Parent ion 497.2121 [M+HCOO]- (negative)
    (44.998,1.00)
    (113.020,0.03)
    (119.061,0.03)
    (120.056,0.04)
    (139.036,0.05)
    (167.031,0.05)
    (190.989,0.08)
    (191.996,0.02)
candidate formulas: C24H26F2N6O (+0.6 ppm), C13H29ClF4N10O (-2.5 ppm), C22H31F2N4O2P (-3.0 ppm), C16H30F6N6S (-4.0 ppm), C13H28F4N8O5 (+4.5 ppm); 86 CHNOPSFCl formulas within 5 ppm
formula: C24H26F2N6O
fragments: 167.031 C9H5F2O-, 139.036 C8H5F2-, 120.056 C6H6N3-, 119.061 C7H7N2-
smiles: C(C)(NC(=O)CCc1ccc(F)c(F)c1)c1cncc(N2CCN(c3ccccn3)CC2)n1
instrument: Orbitrap ID-X
collision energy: 60% (normalized)
